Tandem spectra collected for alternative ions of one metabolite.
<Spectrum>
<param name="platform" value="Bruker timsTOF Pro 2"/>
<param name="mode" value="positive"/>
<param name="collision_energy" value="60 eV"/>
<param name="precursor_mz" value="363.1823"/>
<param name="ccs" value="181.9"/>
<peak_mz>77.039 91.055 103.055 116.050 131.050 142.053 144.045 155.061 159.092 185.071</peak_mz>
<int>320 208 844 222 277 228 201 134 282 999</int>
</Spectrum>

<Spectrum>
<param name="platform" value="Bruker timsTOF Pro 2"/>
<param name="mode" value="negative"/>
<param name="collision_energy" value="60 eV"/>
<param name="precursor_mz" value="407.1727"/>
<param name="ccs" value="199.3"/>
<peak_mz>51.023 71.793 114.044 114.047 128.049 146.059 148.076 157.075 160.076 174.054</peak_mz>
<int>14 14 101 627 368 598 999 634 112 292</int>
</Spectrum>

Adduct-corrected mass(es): 362.1750 from 363.1823 as [M+H]+, 362.1745 from 407.1727 as [M+HCOO]-.
Q: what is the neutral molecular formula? C21H22N4O2
Fragment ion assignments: from the [M+H]+ precursor, 185.071 C11H9N2O+; 159.092 C10H11N2+; 131.050 C9H7O+; 103.055 C8H7+; 77.039 C6H5+
2D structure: c1(C(=O)NC)cccc(CCNC(=O)c2cn(C)nc2-c2ccccc2)c1
